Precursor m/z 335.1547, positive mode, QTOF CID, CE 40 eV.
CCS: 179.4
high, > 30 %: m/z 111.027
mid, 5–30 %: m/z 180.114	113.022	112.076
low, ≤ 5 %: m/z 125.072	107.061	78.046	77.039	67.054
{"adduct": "[M+H]+", "neutral_mass": "334.1463", "formula": "C16H22N4O2S", "rdbe": "8", "groups": "amide; tertiary amine; morpholine; thiophene; pyrazole", "smiles": "Cc1ccc(CNC(=O)CN2CCOC(Cn3cccn3)C2)s1"}
